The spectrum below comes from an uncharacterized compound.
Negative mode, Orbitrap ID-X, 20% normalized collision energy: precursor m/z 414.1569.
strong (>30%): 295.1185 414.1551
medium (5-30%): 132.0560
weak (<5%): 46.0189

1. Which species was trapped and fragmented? [M-H]-
2. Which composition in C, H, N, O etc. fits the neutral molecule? C23H21N5O3
3. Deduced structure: c1cc(OCC)ccc1NC(=O)Cc1nnc2ccc(C(=O)Nc3ccccc3)cn12
4. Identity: 3-{[(4-ETHOXYPHENYL)CARBAMOYL]METHYL}-N-PHENYL-[1,2,4]TRIAZOLO[4,3-A]PYRIDINE-6-CARBOXAMIDE
